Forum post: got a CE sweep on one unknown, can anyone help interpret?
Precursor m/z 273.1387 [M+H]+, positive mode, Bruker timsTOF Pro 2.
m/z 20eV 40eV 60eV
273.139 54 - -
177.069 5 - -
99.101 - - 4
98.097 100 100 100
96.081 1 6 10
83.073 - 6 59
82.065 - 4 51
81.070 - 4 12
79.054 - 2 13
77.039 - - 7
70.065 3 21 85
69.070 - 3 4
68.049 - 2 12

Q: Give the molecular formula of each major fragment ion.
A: 98.097 C6H12N+, 96.081 C6H10N+, 83.073 C5H9N+, 82.065 C5H8N+, 81.070 C6H9+, 79.054 C6H7+, 70.065 C4H8N+, 68.049 C4H6N+
Q: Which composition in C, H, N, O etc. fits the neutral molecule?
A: C11H20N4O2S
Q: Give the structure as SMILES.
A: Cc1cnn(C)c1S(=O)(=O)NC1CCCNC1C
